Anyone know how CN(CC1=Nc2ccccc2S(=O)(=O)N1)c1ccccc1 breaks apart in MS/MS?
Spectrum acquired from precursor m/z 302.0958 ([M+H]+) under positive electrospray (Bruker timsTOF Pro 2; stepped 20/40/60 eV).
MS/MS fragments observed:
# m/e | Relative | annotation
77.039 | 6 | C6H5+
103.055 | 3 | C8H7+
104.050 | 4 | C7H6N+
105.058 | 6 | C7H7N+
118.066 | 3 | C8H8N+
120.082 | 100 | C8H10N+
302.096 | 8 | C15H16N3O2S+
